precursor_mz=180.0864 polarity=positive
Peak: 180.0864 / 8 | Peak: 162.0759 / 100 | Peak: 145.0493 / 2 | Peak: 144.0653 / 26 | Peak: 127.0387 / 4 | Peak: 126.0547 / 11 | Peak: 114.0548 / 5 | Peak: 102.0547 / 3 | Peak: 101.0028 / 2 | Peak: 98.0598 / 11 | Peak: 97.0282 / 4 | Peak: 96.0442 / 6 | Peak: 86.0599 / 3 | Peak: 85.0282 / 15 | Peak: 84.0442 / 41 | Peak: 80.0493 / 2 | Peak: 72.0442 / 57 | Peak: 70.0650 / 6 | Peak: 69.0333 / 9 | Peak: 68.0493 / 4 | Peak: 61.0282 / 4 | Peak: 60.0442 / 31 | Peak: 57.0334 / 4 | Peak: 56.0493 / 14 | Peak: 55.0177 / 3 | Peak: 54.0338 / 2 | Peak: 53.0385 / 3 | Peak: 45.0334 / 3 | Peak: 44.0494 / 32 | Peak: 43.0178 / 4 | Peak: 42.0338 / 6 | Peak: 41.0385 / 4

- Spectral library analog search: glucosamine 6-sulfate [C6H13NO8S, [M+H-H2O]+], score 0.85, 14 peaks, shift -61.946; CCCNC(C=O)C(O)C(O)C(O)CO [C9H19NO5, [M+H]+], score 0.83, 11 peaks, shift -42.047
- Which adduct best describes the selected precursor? [M+H]+
- Which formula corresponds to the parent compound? C6H13NO5
- Assigned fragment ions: 162.0759 C6H12NO4+; 144.0653 C6H10NO3+; 85.0282 C4H5O2+; 84.0442 C4H6NO+; 72.0442 C3H6NO+; 60.0442 C2H6NO+; 56.0493 C3H6N+; 44.0494 C2H6N+
- Annotated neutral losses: H2O (water) to 162.0759; H4O2 (two waters) to 144.0653
- Which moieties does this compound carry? aldehyde, alcohol, primary amine
- Compound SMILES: NC(C(O)C=O)C(O)C(O)CO
- Which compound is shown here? Kanosamine
- Which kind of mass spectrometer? Orbitrap ID-X, MSn scans merged into one pseudo-MS2
- Which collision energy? stepped or merged NCE 15/20/40/60
